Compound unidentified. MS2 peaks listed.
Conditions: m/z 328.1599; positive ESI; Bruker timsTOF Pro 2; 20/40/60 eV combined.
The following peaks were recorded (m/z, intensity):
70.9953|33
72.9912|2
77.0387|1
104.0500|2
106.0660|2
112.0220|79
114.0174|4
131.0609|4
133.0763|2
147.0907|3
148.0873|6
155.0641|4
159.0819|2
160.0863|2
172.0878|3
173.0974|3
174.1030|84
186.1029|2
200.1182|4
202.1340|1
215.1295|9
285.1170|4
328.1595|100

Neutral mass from [M+H]+: 328.1599 - 1.0073 = 327.1526 Da.
Neutral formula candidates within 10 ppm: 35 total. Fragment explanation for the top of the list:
C14H22FN5OS -0.9 ppm, 97%
C17H21N5S +2.6 ppm, 97%
C16H26ClN3S -3.0 ppm, 88%
C11H23F2N5O2S -4.4 ppm, 55%
C14H25N5S2 -7.7 ppm, 88%
Tie-break: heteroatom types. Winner C17H21N5S (+2.6 ppm, RDBE 10); runner-up C14H22FN5OS needs more element kinds.
Annotated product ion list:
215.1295 C12H15N4+, loss of C5H7NS
200.1182 C12H14N3+, loss of C5H8N2S
174.1030 C10H12N3+, loss of C7H10N2S
148.0873 C8H10N3+, loss of C9H12N2S
112.0220 C5H6NS+, loss of C12H16N4
Fragmentation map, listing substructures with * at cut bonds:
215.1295 *N1CCN(c2nc(C)cc(C)c2C#N)CC1
200.1182 *CCN(CC*)c1nc(C)cc(C)c1C#N
148.0873 *N(*)c1nc(C)cc(C)c1C#N
112.0220 *Cc1csc(C)n1
All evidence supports C17H21N5S with the connectivity Cc1cc(C)c(C#N)c(N2CCN(Cc3csc(C)n3)CC2)n1.
